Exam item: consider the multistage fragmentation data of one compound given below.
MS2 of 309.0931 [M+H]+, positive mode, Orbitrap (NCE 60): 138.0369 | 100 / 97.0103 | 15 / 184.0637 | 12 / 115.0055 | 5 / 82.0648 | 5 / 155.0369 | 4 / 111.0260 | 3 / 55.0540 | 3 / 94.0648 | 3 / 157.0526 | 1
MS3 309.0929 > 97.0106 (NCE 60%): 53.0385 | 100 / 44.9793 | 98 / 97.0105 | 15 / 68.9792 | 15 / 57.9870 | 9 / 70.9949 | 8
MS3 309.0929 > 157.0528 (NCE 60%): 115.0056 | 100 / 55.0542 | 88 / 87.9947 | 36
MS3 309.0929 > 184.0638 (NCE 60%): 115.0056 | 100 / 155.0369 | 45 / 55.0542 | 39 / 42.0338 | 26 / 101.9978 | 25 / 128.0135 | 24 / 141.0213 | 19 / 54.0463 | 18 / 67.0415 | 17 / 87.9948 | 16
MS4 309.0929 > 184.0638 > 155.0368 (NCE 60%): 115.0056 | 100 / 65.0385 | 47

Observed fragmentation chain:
C14H18ClN4S+ -(C7H8N2S)-> C7H10ClN2+
C14H18ClN4S+ -(C6H7NS)-> C8H11ClN3+ -(CH3N)-> C7H8ClN2+
Formula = C14H17ClN4S
Smiles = Clc1cnn(CC2CN(Cc3nc4c(s3)CCC4)C2)c1
